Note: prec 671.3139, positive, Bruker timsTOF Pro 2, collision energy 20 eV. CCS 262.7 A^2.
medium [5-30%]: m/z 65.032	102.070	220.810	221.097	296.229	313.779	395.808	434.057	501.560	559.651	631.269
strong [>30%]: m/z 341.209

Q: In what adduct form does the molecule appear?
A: [2M+Na]+
Q: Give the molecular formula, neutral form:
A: C15H24N4O2S
Q: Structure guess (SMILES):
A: Cc1cnc(N2CCCC(S(=O)(=O)NC3CCCC3)C2)nc1
